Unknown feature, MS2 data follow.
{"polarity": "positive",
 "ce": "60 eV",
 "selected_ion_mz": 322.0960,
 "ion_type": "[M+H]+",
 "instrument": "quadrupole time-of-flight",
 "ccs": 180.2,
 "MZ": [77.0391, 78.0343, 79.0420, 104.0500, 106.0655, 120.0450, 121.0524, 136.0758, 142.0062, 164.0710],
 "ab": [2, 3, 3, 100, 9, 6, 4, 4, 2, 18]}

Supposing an [M+H]+ ion, M works out to 322.0960 - 1.0073 = 321.0887 Da.
Elemental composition C15H16ClN3O3 (+2.2 ppm, RDBE 9), picked from 68 formulas within 10 ppm.
With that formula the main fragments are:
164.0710 C9H10NO2+, loss of C6H7ClN2O
136.0758 C8H10NO+, loss of C7H7ClN2O2
120.0450 C7H6NO+, loss of C8H11ClN2O2
106.0655 C7H8N+, loss of C8H9ClN2O3
104.0500 C7H6N+, loss of C8H11ClN2O3
Fragments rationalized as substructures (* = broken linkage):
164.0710 *C(Cc1ccncc1)C(=O)OC
136.0758 *C(=O)C(*)Cc1ccncc1
106.0655 *C(*)Cc1ccncc1
104.0500 *C(*)Cc1ccncc1
This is methyl 2-[(4-chloro-1-methyl-1H-pyrrol-2-yl)formamido]-3-(pyridin-4-yl)propanoate (C15H16ClN3O3): COC(=O)C(Cc1ccncc1)NC(=O)c1cc(Cl)cn1C
